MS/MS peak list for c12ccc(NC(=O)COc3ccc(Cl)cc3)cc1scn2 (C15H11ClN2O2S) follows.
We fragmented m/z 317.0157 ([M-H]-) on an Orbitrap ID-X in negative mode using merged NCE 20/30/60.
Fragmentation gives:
mz,intensity
90.034,6
126.995,100
149.017,3
150.001,21
189.996,3
259.009,46
317.015,44
